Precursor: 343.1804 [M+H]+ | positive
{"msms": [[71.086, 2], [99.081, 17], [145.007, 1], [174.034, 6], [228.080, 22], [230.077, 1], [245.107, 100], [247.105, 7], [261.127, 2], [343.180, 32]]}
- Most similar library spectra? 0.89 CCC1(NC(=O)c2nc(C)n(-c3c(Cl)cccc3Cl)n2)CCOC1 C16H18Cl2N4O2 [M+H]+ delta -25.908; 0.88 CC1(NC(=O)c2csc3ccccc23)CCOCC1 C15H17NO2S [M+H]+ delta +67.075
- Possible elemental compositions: C15H26N4O3S (+1.6 ppm), C21H27O2P (-5.1 ppm), C12H28Cl2N6O (+8.6 ppm); 45 CHNOPSFCl formulas within 10 ppm
- Formula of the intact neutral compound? C15H26N4O3S
- Formula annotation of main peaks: 245.107 C9H17N4O2S+, 228.080 C9H14N3O2S+, 99.081 C6H11O+
- Best-matching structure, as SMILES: Cn1cc(S(=O)(=O)N2CCC(NC(=O)CC(C)(C)C)CC2)cn1
- Chemical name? 3,3-dimethyl-N-{1-[(1-methyl-1H-pyrazol-4-yl)sulfonyl]piperidin-4-yl}butanamide
- Which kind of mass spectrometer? Bruker timsTOF Pro 2
- Collision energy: 20 eV
- CCS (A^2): 179.3
